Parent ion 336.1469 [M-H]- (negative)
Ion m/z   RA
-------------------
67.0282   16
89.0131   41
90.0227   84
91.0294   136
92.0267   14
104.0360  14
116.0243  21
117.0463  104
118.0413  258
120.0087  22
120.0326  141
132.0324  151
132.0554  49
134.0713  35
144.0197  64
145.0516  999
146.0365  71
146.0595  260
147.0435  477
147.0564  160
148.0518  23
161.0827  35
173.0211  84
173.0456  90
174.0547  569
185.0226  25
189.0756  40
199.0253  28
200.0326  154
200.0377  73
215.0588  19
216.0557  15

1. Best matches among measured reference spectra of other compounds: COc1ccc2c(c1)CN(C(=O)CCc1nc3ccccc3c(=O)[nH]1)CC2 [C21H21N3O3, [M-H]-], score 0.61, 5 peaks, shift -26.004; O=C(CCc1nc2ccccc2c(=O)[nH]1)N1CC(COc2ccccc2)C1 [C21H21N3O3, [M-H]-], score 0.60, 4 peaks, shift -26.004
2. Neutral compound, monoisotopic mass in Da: 337.1539
3. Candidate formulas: C18H19N5O2 (+0.9 ppm), C12H25Cl2N7 (-2.0 ppm), C15H20FN5O3 (-2.5 ppm), C17H23NO6 (+4.9 ppm); 38 CHNOPSFCl formulas within 10 ppm
4. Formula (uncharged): C18H19N5O2
5. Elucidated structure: Cc1ccc(C)c(NC(=O)CN(C)C(=O)c2ccc3nncn3c2)c1
6. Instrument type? Bruker timsTOF Pro 2
7. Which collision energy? 60 eV
8. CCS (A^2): 183.5
